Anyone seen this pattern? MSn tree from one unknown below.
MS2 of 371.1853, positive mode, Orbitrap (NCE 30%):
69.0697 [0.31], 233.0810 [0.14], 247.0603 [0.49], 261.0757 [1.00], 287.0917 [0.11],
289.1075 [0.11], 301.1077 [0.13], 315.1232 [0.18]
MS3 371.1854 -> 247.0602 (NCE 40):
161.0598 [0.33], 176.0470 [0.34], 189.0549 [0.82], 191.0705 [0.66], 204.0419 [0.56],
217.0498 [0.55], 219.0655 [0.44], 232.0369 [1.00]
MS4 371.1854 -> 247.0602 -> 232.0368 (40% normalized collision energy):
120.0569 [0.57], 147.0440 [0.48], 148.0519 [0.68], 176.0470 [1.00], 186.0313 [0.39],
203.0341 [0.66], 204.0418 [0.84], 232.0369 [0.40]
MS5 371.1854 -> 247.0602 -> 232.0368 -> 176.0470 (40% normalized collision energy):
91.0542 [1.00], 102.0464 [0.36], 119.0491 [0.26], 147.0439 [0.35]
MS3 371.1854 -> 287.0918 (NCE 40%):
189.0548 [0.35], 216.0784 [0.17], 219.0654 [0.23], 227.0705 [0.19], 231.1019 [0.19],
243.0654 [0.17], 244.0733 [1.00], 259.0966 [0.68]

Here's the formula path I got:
C22H27O5+ -(C9H16)-> C13H11O5+ -(CH3)-> C12H8O5+ -(C2O2)-> C10H8O3+
C22H27O5+ -(C6H12)-> C16H15O5+
Adduct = [M+H]+
Formula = C22H26O5
Smiles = COC1=C(C)C(=O)c2c(cc(O)c3c2OC(C)C3(C)CCC=C(C)C)C1=O
Name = Furaquinocin C
